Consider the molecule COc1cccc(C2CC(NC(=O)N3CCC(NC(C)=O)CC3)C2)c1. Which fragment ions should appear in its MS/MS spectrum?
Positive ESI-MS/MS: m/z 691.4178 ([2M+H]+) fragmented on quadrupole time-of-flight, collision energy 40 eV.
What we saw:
346.214|100 [C19H28N3O3+]
143.119|43 [C7H15N2O+]
169.099|32 [C8H13N2O2+]
161.098|5 [C11H13O+]
186.125|5 [C8H16N3O2+]
84.081|3 [C5H10N+]
CCS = 266.2
